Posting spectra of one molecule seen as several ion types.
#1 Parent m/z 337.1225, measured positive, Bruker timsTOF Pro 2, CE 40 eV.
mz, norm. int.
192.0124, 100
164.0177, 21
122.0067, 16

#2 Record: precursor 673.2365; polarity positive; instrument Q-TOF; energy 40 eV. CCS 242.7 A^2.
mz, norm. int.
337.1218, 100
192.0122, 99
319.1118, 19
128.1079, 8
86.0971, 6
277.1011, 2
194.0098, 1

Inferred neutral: 336.1152 from 337.1225 as [M+H]+; 336.1146 from 673.2365 as [2M+H]+
- Molecular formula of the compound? C16H20N2O4S
- Key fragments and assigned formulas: from the [2M+H]+ precursor, 337.1218 C16H21N2O4S+; 192.0122 C9H6NO2S+; 128.1079 C7H14NO+; 86.0971 C5H12N+
- Putative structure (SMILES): CC(C)CN(CCC(=O)O)C(=O)c1ccc2c(c1)NC(=O)CS2
